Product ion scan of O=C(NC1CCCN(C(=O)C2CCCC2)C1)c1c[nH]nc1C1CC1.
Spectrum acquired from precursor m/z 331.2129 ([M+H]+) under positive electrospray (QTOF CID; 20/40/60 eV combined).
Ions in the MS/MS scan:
| peak_mz | height |
| ----- | ----- |
| 331.214 | 0.50 |
| 235.156 | 0.58 |
| 223.145 | 0.06 |
| 197.166 | 0.34 |
| 180.139 | 0.19 |
| 135.056 | 1.00 |
| 109.076 | 0.03 |
| 107.061 | 0.57 |
| 101.108 | 0.08 |
| 84.081 | 0.59 |
| 80.050 | 0.42 |
| 69.070 | 0.08 |
CCS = 180.0
